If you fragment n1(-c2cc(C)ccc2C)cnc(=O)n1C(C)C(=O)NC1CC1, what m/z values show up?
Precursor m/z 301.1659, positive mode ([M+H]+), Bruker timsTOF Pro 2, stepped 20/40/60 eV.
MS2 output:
77.0389  8 C6H5+, 84.0812  24 C5H10N+, 103.0547  6 C8H7+, 105.0702  12 C8H9+, 120.0813  8, 131.0662  8, 147.0922  23, 190.0981  100 C10H12N3O+, 216.1137  92 C12H14N3O+, 244.1086  24 C13H14N3O2+
301.1664  28 C16H21N4O2+
Ion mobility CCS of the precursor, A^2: 177.1
